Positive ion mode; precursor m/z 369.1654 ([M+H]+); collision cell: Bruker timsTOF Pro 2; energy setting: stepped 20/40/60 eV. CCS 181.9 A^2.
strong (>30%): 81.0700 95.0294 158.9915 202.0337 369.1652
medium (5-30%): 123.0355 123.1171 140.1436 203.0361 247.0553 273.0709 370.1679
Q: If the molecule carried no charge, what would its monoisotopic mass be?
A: 368.1570
Q: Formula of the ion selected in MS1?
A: C18H26FN2O3S+
Q: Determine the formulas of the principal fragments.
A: 202.0337 C8H9FNO2S+; 158.9915 C6H4FO2S+; 95.0294 C6H4F+
Q: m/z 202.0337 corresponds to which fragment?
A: C8H9FNO2S+
Q: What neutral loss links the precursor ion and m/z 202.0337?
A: C10H17NO
Q: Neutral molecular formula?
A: C18H25FN2O3S
Q: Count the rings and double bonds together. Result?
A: 7
Q: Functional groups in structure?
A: amide; sulfonamide; benzene ring; pyrrolidine; aryl fluoride
Q: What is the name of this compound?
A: 2-fluoro-N-[(2S)-1-(2-methyl-octahydro-1H-indol-1-yl)-1-oxopropan-2-yl]benzene-1-sulfonamide
Q: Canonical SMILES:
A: CC(NS(=O)(=O)c1ccccc1F)C(=O)N1C(C)CC2CCCCC21
